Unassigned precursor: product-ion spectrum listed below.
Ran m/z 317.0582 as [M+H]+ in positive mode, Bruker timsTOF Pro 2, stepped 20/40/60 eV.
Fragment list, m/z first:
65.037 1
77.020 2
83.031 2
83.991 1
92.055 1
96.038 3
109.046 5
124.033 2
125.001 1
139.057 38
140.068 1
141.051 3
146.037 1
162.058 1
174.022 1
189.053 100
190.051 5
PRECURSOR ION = C13H12F3N2O2S+
FRAGMENTS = 189.053 C9H8F3O+, 141.051 C8H7F2+
FORMULA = C13H11F3N2O2S
RDBE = 8
SMILES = COc1ccc(C(NC(=O)c2cscn2)C(F)(F)F)cc1
